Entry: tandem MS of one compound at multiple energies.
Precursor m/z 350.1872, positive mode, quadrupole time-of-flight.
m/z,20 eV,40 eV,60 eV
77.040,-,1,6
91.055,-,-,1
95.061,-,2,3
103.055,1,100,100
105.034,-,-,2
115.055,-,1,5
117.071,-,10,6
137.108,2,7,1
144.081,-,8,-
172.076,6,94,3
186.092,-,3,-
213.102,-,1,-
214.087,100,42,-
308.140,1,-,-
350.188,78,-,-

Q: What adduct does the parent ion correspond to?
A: [M+H]+
Q: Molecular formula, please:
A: C21H23N3O2
Q: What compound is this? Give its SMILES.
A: Cc1nc(CCC(=O)N(c2cccnc2)C(C)C)oc1-c1ccccc1
